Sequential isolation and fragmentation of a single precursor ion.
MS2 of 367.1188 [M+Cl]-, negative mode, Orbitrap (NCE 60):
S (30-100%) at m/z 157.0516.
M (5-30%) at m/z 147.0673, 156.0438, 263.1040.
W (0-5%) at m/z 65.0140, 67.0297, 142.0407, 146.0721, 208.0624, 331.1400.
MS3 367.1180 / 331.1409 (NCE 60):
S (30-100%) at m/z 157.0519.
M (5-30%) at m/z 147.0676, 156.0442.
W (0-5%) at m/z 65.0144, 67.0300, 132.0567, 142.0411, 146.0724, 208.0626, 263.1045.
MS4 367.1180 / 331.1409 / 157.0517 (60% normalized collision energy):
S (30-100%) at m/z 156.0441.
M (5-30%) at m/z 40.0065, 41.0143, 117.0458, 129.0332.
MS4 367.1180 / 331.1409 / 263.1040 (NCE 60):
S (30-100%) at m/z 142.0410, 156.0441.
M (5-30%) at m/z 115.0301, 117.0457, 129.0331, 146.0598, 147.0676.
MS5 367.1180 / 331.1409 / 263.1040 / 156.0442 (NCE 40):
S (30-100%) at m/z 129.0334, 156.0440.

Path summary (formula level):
C17H16ClN8-, minus ClH gives C17H15N8-, minus C9H10N4 gives C8H5N4-
Formula: C17H16N8
Smiles: c1cc(Nc2cc(C3CC3)[nH]n2)nc(Nc2ccc3nc[nH]c3c2)n1
